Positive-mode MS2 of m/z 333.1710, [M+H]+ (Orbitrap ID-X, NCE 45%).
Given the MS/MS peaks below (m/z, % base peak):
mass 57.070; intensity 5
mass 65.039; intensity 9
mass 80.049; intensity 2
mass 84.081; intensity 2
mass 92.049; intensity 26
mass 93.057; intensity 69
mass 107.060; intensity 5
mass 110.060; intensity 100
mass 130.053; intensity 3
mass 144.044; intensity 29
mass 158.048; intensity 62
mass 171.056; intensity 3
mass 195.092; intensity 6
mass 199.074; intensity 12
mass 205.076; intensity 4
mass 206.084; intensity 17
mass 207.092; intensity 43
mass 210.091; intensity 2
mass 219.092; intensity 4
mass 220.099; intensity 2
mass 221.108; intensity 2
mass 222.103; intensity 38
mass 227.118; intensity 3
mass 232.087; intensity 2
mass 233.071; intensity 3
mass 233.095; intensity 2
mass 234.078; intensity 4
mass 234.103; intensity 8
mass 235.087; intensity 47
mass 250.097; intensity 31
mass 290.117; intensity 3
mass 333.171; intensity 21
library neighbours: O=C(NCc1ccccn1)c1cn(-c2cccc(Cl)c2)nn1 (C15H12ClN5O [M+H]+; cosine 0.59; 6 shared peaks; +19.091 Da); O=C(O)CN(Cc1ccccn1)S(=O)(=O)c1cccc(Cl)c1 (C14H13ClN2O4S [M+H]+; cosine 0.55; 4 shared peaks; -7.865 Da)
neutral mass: 332.1637
formula: C20H20N4O
diagnostic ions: 57.070 = butyl cation
smiles: CCCCc1nnc(-c2cc3ccccc3n2Cc2ccccn2)o1
